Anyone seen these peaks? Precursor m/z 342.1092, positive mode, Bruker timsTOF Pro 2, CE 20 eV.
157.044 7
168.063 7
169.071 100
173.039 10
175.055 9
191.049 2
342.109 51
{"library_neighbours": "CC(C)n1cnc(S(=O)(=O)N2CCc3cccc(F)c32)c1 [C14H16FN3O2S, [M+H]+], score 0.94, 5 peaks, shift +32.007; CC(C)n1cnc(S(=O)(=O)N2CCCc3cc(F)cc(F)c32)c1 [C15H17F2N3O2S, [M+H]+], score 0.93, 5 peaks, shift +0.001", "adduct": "[M+H]+", "candidate_formulas": "C11H21Cl2N5O3 (-0.6 ppm), C15H17F2N3O2S (+2.8 ppm), C12H16ClN7O3 (+4.7 ppm), C12H15F4N3O4 (+6.0 ppm), C10H17F6N3OS (+6.7 ppm); 78 CHNOPSFCl formulas within 10 ppm", "formula": "C15H17F2N3O2S", "smiles": "CCn1cc(S(=O)(=O)N2CCCc3cc(F)cc(F)c32)nc1C"}
